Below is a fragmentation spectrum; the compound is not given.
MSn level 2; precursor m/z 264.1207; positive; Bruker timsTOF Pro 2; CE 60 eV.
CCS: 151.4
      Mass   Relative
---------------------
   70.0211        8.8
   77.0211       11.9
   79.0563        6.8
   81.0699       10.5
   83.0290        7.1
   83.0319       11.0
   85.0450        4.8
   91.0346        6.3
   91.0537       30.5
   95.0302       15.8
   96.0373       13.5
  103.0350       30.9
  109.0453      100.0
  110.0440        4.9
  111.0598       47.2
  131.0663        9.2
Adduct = [M+H-H2O]+
Neutral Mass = 281.1239
Precursor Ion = C12H17F3NO2+
Fragments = 111.0598 C7H8F+, 109.0453 C7H6F+, 103.0350 C5H5F2+, 96.0373 C6H5F+, 91.0537 C7H7+
Formula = C12H18F3NO3
Smiles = N(CC(C)C(=O)O)C(=O)C1CCCCC1C(F)(F)F
Name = 2-methyl-3-{[2-(trifluoromethyl)cyclohexyl]formamido}propanoic acid
